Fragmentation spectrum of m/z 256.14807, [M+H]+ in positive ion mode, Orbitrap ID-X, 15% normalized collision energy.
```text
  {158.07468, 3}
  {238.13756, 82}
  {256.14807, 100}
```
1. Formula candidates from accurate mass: C12H21N3OS (+1.0 ppm), C11H23ClFNO2 (+2.6 ppm), C7H16F3N7 (-4.4 ppm); 5 CHNOPSFCl formulas within 5 ppm
2. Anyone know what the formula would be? C12H21N3OS
3. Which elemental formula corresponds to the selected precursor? C12H22N3OS+
4. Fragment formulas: 238.13756 C12H20N3S+
5. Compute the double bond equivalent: 4
6. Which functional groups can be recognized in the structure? alcohol
7. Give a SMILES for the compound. CC(C)(C)c1nsc(NCC2(O)CCCC2)n1
